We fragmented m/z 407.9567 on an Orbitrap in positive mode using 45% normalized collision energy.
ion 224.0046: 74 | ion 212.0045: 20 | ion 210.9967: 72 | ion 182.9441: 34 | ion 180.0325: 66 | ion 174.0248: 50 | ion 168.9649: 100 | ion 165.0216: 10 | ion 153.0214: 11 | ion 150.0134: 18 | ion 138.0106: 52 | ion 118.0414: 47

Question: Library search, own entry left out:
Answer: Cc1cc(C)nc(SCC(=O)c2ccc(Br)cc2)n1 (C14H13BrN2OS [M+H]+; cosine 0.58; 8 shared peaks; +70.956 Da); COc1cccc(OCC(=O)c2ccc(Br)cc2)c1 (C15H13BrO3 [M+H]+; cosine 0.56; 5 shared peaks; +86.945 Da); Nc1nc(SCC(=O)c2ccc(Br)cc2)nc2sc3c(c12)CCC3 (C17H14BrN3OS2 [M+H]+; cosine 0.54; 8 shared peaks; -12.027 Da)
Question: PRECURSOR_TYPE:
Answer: [M+H]+
Question: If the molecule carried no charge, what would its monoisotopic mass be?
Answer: 406.9495
Question: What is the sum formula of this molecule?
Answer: C16H11BrClN3OS
Question: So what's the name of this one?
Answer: 1-(4-bromophenyl)-2-{[3-(2-chlorophenyl)-1H-1,2,4-triazol-5-yl]sulfanyl}ethanone
Question: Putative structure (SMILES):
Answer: O=C(CSc1n[nH]c(-c2ccccc2Cl)n1)c1ccc(Br)cc1
